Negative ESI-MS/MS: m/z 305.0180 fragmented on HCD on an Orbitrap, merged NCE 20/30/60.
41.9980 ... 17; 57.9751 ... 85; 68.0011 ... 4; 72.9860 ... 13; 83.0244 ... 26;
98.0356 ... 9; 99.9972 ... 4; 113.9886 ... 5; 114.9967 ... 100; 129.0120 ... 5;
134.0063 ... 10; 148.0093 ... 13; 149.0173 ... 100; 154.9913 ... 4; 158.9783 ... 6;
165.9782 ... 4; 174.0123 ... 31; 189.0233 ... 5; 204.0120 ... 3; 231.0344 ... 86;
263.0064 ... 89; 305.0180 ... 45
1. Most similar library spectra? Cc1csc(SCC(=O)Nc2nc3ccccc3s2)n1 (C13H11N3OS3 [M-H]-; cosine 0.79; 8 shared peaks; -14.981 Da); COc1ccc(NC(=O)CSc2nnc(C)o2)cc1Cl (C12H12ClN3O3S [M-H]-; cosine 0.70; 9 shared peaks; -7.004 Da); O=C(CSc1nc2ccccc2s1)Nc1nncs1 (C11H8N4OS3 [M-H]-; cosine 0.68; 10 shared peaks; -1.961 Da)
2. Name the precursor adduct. [M-H]-
3. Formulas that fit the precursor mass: C12H7F5N2S (+0.9 ppm), C10H4F2N8S (+1.7 ppm), C12H10N4O2S2 (+2.5 ppm), C9H14ClF3N2S2 (+4.5 ppm); 41 CHNOPSFCl formulas within 5 ppm
4. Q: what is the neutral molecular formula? C12H10N4O2S2
5. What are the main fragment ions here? 263.0064 C10H7N4OS2-; 149.0173 C7H5N2S-; 148.0093 C7H4N2S-; 114.9967 C3H3N2OS-; 83.0244 C3H3N2O-; 72.9860 CHN2S-; 57.9751 CNS-; 41.9980 CNO-
6. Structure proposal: Cc1nnc(SCC(=O)Nc2nc3ccccc3s2)o1
